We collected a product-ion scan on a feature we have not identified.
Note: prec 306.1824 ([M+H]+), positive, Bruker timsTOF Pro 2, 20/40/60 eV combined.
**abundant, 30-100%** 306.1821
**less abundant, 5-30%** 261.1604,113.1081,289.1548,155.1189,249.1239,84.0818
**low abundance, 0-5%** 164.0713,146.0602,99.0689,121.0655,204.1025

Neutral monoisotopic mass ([M+H]+): 306.1824 - 1.0073 = 305.1751 Da
Tolerance 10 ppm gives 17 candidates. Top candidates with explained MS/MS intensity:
C9H23N9OS +1.6 ppm, 95%
C16H23N3O3 +3.9 ppm, 100%
C11H24ClN7O +6.7 ppm, 90%
C10H24N7O2P +7.3 ppm, 89%
Record: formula C16H23N3O3; mass accuracy +3.9 ppm; RDBE 7; chosen by fragment support.
Explaining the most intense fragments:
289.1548 C16H21N2O3+, loss of ammonia (H3N)
261.1604 C15H21N2O2+, loss of formamide (or NH3 + CO) (CH3NO)
249.1239 C13H17N2O3+, loss of C3H7N
155.1189 C8H15N2O+, loss of C8H9NO2
113.1081 C6H13N2+, loss of C10H11NO3
Interpreted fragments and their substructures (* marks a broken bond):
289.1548 *C(=O)Cc1ccc(OCC(=O)N2CC(C)NC(C)C2)cc1
261.1604 *Cc1ccc(OCC(=O)N2CC(C)NC(C)C2)cc1
155.1189 *CC(=O)N1CC(C)NC(C)C1
113.1081 *N1CC(C)NC(C)C1
These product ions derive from CC1CN(C(=O)COc2ccc(CC(N)=O)cc2)CC(C)N1, molecular formula C16H23N3O3.
